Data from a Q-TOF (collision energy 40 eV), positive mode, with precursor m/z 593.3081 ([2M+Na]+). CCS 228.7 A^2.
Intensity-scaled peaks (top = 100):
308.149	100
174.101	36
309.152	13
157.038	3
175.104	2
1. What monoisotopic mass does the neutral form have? 285.1590
2. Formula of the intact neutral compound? C15H19N5O
3. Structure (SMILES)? Cn1ccnc1C1CCN(C(=O)NCc2ccccn2)C1
